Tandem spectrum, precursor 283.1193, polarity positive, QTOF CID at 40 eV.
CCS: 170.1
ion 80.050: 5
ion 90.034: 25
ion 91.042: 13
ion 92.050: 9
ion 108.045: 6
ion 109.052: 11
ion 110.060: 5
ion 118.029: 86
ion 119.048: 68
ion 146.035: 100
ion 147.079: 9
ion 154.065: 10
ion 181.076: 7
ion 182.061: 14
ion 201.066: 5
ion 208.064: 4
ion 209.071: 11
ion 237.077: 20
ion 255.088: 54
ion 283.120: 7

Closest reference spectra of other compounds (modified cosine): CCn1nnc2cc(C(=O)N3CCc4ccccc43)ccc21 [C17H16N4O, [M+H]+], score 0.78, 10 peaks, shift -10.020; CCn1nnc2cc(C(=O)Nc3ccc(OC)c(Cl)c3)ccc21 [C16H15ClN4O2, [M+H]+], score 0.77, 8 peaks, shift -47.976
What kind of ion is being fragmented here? [M+H]+
Candidate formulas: C15H14N4O2 (+1.2 ppm), C11H19FO7 (+1.9 ppm), C10H17F3N4S (-2.1 ppm), C15H22OS2 (+2.9 ppm), C10H20FN2O4P (-8.7 ppm); 27 CHNOPSFCl formulas within 10 ppm
Molecular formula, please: C15H14N4O2
Parent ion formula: C15H15N4O2+
Interpreted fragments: 255.088 C13H11N4O2+; 146.035 C7H4N3O+; 118.029 C7H4NO+
Molecular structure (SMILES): c1(NC(=O)c2ccc3c(c2)nnn3CC)ccccc1O
